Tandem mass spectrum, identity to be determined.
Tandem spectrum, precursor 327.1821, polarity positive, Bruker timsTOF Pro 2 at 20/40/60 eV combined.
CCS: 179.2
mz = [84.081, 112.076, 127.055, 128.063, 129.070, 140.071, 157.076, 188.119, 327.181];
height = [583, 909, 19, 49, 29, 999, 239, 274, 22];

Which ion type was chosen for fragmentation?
[M+H]+
Mass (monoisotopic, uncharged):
326.1743
Precursor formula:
C18H23N4O2+
Peak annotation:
140.071 C7H10NO2+; 112.076 C6H10NO+; 84.081 C5H10N+
Annotation, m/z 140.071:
C7H10NO2+
Determine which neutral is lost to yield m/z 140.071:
C11H13N3
Give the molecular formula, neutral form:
C18H22N4O2
Proposed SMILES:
c1cccc(-c2cc(CN(C)C(=O)CN3CCCCC3=O)n[nH]2)c1
